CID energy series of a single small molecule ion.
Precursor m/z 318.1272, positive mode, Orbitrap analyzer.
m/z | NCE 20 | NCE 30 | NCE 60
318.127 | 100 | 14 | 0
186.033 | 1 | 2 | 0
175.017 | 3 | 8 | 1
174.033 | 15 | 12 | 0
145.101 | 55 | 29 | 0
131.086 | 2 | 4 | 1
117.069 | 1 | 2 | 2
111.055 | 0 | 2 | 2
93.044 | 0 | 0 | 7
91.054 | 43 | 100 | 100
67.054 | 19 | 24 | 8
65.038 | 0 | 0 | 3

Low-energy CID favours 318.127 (C16H20N3O2S+), whereas high-energy CID favours 91.054 (C7H7+).
Q: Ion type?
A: [M+H]+
Q: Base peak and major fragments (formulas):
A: 174.033 C5H8N3O2S+, 145.101 C11H13+, 91.054 C7H7+, 67.054 C5H7+
Q: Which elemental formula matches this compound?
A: C16H19N3O2S
Q: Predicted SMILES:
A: NS(=O)(=O)c1cccnc1NCC1(c2ccccc2)CCC1
